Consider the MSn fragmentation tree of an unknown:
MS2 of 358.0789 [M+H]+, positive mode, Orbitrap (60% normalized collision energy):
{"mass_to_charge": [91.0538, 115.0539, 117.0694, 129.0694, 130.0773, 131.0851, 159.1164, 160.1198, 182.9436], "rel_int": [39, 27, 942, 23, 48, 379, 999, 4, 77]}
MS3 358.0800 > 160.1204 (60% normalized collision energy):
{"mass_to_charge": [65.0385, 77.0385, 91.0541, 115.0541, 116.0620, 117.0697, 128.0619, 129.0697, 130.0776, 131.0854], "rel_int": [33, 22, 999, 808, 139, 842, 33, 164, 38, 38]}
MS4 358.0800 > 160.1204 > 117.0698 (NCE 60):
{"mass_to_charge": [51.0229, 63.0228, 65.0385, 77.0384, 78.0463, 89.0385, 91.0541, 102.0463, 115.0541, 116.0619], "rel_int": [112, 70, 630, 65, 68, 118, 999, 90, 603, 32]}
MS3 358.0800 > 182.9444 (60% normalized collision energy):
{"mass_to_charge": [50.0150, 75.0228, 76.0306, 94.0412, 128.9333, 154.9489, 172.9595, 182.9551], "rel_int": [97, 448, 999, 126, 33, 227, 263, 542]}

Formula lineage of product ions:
C19H21BrNO+ -(C12H17N)-> C7H4BrO+
Question: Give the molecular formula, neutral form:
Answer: C19H20BrNO
Question: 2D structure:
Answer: CC(NC(=O)c1ccc(Br)cc1)c1ccc2c(c1)CCCC2
